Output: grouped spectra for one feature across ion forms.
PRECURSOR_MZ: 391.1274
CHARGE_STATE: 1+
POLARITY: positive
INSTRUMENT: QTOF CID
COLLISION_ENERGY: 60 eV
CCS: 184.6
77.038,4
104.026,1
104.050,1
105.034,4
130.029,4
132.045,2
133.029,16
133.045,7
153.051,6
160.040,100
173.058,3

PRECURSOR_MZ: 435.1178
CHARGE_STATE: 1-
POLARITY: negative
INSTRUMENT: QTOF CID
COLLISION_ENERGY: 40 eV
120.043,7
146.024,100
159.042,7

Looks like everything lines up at 390.1201 from 391.1274 as [M+H]+, 390.1196 from 435.1178 as [M+HCOO]- neutral.
Formula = C20H17F3N2O3
Fragments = from the [M+H]+ precursor, 160.040 C9H6NO2+, 153.051 C9H7F2+, 133.045 C9H6F+, 133.029 C8H5O2+, 105.034 C7H5O+
Smiles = O=C(CCN1C(=O)c2ccccc2C1=O)NCCc1ccc(C(F)(F)F)cc1
Name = 3-(1,3-dioxo-2,3-dihydro-1H-isoindol-2-yl)-N-{2-[4-(trifluoromethyl)phenyl]ethyl}propanamide
